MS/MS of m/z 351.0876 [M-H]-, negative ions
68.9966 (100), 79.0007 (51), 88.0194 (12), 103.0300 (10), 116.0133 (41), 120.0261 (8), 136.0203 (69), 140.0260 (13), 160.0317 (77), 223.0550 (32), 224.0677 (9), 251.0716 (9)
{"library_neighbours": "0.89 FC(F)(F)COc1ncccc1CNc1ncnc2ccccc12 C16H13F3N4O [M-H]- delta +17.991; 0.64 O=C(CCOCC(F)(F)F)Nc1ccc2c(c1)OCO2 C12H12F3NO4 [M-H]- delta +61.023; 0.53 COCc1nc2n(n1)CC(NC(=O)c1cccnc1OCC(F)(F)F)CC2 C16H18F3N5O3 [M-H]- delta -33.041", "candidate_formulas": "C11H18FN4O6P (+0.2 ppm), C16H12F4N4O (+0.4 ppm), C17H8N10 (+4.4 ppm), C21H17FO2S (+4.4 ppm), C17H21Cl2F3 (-6.7 ppm); 117 CHNOPSFCl formulas within 10 ppm", "formula": "C16H12F4N4O", "fragments": "160.0317 C8H3FN3-, 136.0203 C7H3FNO-, 68.9966 CF3-", "smiles": "Fc1ccc2c(NCc3cccnc3OCC(F)(F)F)ncnc2c1", "instrument": "Bruker timsTOF Pro 2", "collision_energy": "60 eV", "ccs": "178.4"}
